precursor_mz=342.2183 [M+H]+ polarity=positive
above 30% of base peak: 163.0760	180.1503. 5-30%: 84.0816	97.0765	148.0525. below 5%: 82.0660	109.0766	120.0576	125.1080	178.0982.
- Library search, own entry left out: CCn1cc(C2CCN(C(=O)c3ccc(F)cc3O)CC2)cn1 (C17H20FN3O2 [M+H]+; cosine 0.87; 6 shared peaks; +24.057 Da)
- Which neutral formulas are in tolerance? C20H27N3O2 (+2.0 ppm), C18H32NO3P (-2.8 ppm), C17H31ClF3N (+3.8 ppm), C15H33FNO4P (-6.2 ppm); 30 CHNOPSFCl formulas within 10 ppm
- Elemental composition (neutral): C20H27N3O2
- Major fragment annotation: 180.1503 C10H18N3+; 163.0760 C10H11O2+; 84.0816 C5H10N+
- What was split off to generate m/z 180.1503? C10H10O2
- Class-specific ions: 84.0816 = tetrahydropyridinium (piperidine type)
- Report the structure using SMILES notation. CCn1cc(C2CCN(C(=O)c3ccc(C(C)C)cc3O)CC2)cn1
- Instrument: Bruker timsTOF Pro 2
- CE: 40 eV
- Collision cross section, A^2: 188.8
